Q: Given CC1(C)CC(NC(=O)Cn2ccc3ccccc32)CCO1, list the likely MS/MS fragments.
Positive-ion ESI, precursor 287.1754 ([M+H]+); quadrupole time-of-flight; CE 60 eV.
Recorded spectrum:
m/z | 67.0542 | 77.0384 | 103.0544 | 130.0655 | 144.0801 | 154.0658 | 156.0809 | 167.0728 | 168.0800
rel_int | 3 | 13 | 20 | 100 | 4 | 2 | 5 | 5 | 3
ann | C5H7+ | C6H5+ | - | C9H8N+ | - | - | - | - | -
Collision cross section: 163.6
